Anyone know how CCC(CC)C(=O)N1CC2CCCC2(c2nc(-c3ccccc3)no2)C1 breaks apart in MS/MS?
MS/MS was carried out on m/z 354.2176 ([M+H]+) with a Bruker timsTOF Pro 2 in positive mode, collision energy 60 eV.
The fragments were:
dominant (over 30%): 110.0972 [C7H12N+]; 81.0704 [C6H9+]. intermediate (5 to 30%): 93.0707 [C7H9+]; 77.0391 [C6H5+]; 79.0548 [C6H7+]; 91.0549 [C7H7+]. minor (up to 5%): 82.0652 [C5H8N+]; 109.0645 [C7H9O+].
CCS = 184.1
